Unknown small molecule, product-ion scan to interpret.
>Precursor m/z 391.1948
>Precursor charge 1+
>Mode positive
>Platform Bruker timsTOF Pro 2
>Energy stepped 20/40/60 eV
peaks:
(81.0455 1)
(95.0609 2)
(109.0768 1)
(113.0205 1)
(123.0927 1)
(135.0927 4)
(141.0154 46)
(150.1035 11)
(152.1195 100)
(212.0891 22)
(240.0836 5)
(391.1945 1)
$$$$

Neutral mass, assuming [M+H]+: 391.1948 - 1.0073 = 390.1875 Da.
Formula: C20H24F2N4O2, +2.0 ppm, RDBE 10 (one of 92 candidates at 10 ppm).
Fragment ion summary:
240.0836 C12H12F2NO2+, loss of C8H13N3
212.0891 C11H12F2NO+, loss of C9H13N3O
141.0154 C7H3F2O+, loss of C13H22N4O
Cleavage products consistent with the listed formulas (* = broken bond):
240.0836 *C(=O)C(NC(=O)c1c(F)cccc1F)C(C)C
212.0891 *C(NC(=O)c1c(F)cccc1F)C(C)C
141.0154 *C(=O)c1c(F)cccc1F
Conclusion: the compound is CC(C)C(NC(=O)c1c(F)cccc1F)C(=O)N1CCC(c2ccn[nH]2)CC1, formula C20H24F2N4O2.
